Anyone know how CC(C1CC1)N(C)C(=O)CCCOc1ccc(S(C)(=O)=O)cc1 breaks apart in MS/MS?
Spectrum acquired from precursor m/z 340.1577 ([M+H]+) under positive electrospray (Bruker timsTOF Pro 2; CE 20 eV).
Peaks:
strong (>30%): 100.076 [C5H10NO+] 272.096 [C12H18NO4S+] 340.158 [C17H26NO4S+]
medium (5-30%): 100.112 [C6H14N+] 168.139 [C10H18NO+] 241.053 [C11H13O4S+]
weak (<5%): 69.070 [C5H9+] 254.085 [C12H16NO3S+]
Collision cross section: 190.9
